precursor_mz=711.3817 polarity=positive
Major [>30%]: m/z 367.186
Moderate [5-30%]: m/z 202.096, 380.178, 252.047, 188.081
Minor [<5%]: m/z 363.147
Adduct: [2M+Na]+
Formula: C17H24N6O2
Precursor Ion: C34H48N12NaO4+
Fragments: 367.186 C17H24N6NaO2+; 202.096 C9H13N3NaO+; 188.081 C10H10N3O+
Smiles: CC(C)(C)n1nccc1NC(=O)NC1(c2ncccn2)CCOCC1
Name: 3-(1-tert-butyl-1H-pyrazol-5-yl)-1-[4-(pyrimidin-2-yl)oxan-4-yl]urea
Instrument: Bruker timsTOF Pro 2
Collision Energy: stepped 20/40/60 eV
Ccs: 269.4
